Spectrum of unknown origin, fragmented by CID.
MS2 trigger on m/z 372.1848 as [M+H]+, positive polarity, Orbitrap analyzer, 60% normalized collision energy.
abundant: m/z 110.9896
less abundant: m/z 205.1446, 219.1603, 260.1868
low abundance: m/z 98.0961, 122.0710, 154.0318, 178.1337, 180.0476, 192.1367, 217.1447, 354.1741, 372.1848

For [M+H]+ the neutral molecule weighs 372.1848 - 1.0073 = 371.1775.
With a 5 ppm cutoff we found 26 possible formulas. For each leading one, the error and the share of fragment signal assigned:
C19H25N5OS -1.2 ppm, 100%
C11H27ClFN9S -2.0 ppm, 89%
C18H29NO5S +2.4 ppm, 83%
C16H26FN5O2S -4.3 ppm, 100%
Tie-break: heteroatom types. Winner C19H25N5OS (-1.2 ppm, RDBE 10); runner-up C16H26FN5O2S needs more element kinds.
Working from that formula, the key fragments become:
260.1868 C14H22N5+, loss of C5H4OS
219.1603 C12H19N4+, loss of C7H7NOS
205.1446 C11H17N4+, loss of C8H9NOS
154.0318 C7H8NOS+, loss of C12H18N4
122.0710 C6H8N3+, loss of C13H18N2OS
110.9896 C5H3OS+, loss of C14H23N5
98.0961 C6H12N+, loss of C13H14N4OS
Fragment-to-structure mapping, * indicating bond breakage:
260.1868 *N1CCN(c2ccc(N3CCC(C)CC3)nn2)CC1
110.9896 *C(=O)c1cccs1
98.0961 *N1CCC(C)CC1
Note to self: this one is CC1CCN(c2ccc(N3CCN(C(=O)c4cccs4)CC3)nn2)CC1, C19H25N5OS.
